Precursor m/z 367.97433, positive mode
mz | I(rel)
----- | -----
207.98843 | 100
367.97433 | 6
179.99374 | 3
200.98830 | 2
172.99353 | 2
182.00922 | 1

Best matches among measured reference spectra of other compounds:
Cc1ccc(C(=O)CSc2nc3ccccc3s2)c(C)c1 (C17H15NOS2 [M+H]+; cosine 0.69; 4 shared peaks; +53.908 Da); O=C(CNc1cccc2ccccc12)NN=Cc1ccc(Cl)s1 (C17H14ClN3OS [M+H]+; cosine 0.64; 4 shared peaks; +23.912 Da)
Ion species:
[M+H]+
Formula:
C14H10ClN3OS3
Fragment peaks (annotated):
207.98843 C9H6NOS2+, 179.99374 C8H6NS2+
Compound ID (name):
2-(1,3-benzothiazol-2-ylsulfanyl)-N'-[(E)-(5-chlorothiophen-2-yl)methylidene]acetohydrazide
Compound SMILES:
c1(C=NNC(=O)CSc2nc3ccccc3s2)ccc(Cl)s1
MS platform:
Orbitrap ID-X
CE:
NCE 20
